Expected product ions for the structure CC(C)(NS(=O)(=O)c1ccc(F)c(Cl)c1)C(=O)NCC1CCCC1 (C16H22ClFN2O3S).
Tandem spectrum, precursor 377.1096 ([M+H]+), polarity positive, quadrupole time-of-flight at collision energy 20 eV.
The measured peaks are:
# Peak m/z | Abundance | label
83.085 | 4 | C6H11+
100.112 | 32 | C6H14N+
140.144 | 100 | C9H18N+
168.139 | 45 | C10H18NO+
176.957 | 3 | C6H3ClFOS+
234.016 | 2 | C9H10ClFNOS+
250.011 | 51 | C9H10ClFNO2S+
331.104 | 5 | C15H21ClFN2OS+
359.099 | 4 | C16H21ClFN2O2S+
377.109 | 65 | C16H23ClFN2O3S+
